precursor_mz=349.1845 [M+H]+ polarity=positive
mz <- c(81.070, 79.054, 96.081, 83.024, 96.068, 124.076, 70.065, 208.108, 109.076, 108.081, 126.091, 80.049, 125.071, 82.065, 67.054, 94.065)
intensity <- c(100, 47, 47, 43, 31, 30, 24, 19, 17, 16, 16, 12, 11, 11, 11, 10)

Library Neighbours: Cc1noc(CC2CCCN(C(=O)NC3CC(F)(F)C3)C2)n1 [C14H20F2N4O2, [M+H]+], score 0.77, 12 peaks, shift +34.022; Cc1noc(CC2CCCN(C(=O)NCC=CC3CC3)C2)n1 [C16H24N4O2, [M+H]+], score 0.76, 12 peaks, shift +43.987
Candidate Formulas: C15H23F3N4O2 (-0.3 ppm), C12H24F4N4O3 (-3.5 ppm), C19H31Cl2F (-4.2 ppm), C10H26F2N6O3S (+4.9 ppm); 24 CHNOPSFCl formulas within 5 ppm
Formula: C15H23F3N4O2
Fragments: 96.081 C6H10N+, 96.068 C5H8N2+, 83.024 C3H3N2O+, 81.070 C6H9+, 79.054 C6H7+
Smiles: Cc1noc(CC2CCCN(C(=O)NC(C(C)C)C(F)(F)F)C2)n1
Instrument: Orbitrap ID-X
Collision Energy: NCE 60
